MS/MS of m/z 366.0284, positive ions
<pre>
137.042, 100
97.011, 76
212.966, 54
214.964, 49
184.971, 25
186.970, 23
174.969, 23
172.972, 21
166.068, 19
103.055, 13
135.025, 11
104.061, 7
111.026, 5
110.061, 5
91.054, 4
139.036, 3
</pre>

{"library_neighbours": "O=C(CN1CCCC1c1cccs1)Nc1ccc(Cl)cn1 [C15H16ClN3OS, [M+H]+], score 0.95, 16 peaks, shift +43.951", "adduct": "[M+H]+", "formula": "C15H16BrN3OS", "fragments": "212.966 C7H6BrN2O+; 184.971 C6H6BrN2+; 172.972 C5H6BrN2+; 137.042 C8H9S+; 97.011 C5H5S+", "name": "N-(5-bromopyridin-2-yl)-2-[2-(thiophen-2-yl)pyrrolidin-1-yl]acetamide", "smiles": "O=C(CN1CCCC1c1cccs1)Nc1ccc(Br)cn1", "instrument": "Bruker timsTOF Pro 2", "collision_energy": "40 eV", "ccs": "174.6"}
